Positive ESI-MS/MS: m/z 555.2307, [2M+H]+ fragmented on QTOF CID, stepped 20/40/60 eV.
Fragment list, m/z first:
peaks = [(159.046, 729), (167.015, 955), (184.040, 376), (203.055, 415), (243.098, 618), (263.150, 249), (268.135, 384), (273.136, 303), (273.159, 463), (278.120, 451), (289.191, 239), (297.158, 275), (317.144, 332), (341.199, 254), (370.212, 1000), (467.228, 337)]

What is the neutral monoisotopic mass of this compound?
277.1114
Give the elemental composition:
C15H16FNO3
RDB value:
8
Structure, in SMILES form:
O=C(O)c1ccc(C(=O)NCC2(C3CC3)CC2)c(F)c1
